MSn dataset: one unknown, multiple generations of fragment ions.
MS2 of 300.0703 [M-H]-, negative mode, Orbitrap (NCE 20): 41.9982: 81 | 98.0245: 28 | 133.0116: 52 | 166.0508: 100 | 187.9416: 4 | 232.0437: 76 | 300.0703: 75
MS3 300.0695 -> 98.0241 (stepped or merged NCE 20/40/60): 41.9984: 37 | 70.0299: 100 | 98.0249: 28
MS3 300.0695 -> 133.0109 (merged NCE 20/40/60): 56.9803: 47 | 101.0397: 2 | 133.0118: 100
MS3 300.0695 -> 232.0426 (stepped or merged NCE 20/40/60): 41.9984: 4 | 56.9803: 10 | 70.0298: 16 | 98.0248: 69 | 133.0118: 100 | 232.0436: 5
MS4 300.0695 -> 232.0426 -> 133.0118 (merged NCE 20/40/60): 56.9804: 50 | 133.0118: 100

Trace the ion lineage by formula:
C16H14NO3S- -(C12H10OS)-> C4H4NO2-
C16H14NO3S- -(C8H9NO3)-> C8H5S-
C16H14NO3S- -(C4H4O)-> C12H10NO2S- -(C4H5NO2)-> C8H5S-
Formula	C16H15NO3S
Smiles	CC(O)(CNC(=O)c1cc2ccccc2s1)c1ccco1
